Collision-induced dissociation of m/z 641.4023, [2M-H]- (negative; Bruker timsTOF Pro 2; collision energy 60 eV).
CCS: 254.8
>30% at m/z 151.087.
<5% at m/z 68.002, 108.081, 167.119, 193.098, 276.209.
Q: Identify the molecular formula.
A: C17H27N3O3
Q: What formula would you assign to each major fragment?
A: 151.087 C8H11N2O-, 68.002 C2N2O-
Q: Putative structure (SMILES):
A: CC1CC(C(=O)O)CC(C)N1Cc1noc(C2CCCCC2)n1
